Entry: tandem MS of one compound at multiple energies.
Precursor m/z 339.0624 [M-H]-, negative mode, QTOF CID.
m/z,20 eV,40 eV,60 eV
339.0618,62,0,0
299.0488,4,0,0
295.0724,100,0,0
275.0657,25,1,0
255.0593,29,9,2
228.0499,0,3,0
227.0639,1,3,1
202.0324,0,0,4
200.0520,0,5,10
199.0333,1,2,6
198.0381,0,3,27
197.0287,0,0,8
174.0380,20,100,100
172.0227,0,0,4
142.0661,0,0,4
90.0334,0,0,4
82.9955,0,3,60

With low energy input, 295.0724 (C14H13F2N2OS-) is the prominent product ion; with high energy input, 174.0380 (C10H8NS-) is.
- What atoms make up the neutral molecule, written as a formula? C15H14F2N2O3S
- Predicted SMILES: Cc1nc(-c2cccs2)ccc1C(=O)NC(CC(F)F)C(=O)O
